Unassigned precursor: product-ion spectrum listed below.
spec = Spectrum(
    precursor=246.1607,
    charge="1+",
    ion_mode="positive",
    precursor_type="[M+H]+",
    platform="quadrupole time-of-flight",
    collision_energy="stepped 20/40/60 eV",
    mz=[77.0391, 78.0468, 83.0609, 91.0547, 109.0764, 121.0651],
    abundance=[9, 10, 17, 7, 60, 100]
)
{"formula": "C14H19N3O", "smiles": "COc1ccc(CNC(C)c2nccn2C)cc1"}
